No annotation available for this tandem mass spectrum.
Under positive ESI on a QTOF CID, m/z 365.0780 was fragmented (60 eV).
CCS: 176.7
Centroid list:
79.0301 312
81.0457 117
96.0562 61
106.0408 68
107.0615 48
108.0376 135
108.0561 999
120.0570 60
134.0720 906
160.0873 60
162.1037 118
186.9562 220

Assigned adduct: [M+H]+. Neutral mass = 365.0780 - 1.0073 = 364.0707 Da.
The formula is C16H18BrFN4 (+2.3 ppm, RDBE 9).
Going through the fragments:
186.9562 C7H5BrF+, loss of C9H14N4
162.1037 C9H12N3+, loss of C7H7BrFN
134.0720 C7H8N3+, loss of C9H11BrFN
108.0561 C5H6N3+, loss of C11H13BrFN
108.0376 C7H5F+, loss of C9H14BrN4
81.0457 C4H5N2+, loss of C12H14BrFN2
79.0301 C4H3N2+, loss of C12H16BrFN2
For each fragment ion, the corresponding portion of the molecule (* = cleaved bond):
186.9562 *Cc1ccc(Br)cc1F
162.1037 *C1CCN(c2ncccn2)CC1
108.0376 *Cc1ccc(*)cc1F
81.0457 *c1ncccn1
Assigned: N-[(4-bromo-2-fluorophenyl)methyl]-1-(pyrimidin-2-yl)piperidin-4-amine / C16H18BrFN4 / Fc1cc(Br)ccc1CNC1CCN(c2ncccn2)CC1
